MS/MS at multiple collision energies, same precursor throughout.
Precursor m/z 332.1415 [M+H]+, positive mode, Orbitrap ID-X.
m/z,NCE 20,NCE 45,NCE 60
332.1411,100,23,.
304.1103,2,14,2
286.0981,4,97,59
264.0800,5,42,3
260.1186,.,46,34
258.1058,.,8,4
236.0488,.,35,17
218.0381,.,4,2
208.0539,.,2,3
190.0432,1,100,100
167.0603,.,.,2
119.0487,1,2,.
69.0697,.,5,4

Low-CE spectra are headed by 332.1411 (C17H22N3O2S+); high-CE spectra are headed by 190.0432 (C9H8N3S+).
Top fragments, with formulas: 304.1103 C15H18N3O2S+, 264.0800 C12H14N3O2S+, 236.0488 C10H10N3O2S+, 190.0432 C9H8N3S+
Deduce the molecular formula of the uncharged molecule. C17H21N3O2S
SMILES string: CCOC(=O)C1CCc2sc3ncnc(NC4CCCC4)c3c21
